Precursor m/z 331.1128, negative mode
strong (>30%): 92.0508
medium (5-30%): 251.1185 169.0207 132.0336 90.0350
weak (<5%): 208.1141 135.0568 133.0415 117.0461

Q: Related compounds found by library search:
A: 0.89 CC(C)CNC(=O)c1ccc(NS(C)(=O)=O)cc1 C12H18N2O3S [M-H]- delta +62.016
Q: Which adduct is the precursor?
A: [M-H]-
Q: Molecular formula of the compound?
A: C17H20N2O3S
Q: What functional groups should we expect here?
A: amide, aniline nitrogen, sulfonamide, benzene ring
Q: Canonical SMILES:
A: CS(=O)(=O)Nc1ccc(C(=O)NCCCc2ccccc2)cc1
Q: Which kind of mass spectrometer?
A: Bruker timsTOF Pro 2
Q: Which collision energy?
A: 60 eV
Q: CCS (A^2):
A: 190.5
